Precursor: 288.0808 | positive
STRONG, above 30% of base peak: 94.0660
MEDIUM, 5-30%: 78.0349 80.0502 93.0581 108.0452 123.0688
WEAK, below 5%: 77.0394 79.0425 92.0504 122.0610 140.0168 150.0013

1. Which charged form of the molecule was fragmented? [M+H]+
2. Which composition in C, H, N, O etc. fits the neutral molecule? C14H13N3O2S
3. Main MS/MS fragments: 123.0688 C7H9NO+, 94.0660 C6H8N+, 93.0581 C6H7N+, 80.0502 C5H6N+, 78.0349 C5H4N+
4. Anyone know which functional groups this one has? pyridine, thiophene, pyrimidine
5. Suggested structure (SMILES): Cc1csc2c(=O)n(Cc3ccn(C)c(=O)c3)cnc12
6. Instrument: Bruker timsTOF Pro 2
7. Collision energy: 60 eV
8. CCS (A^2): 168.9
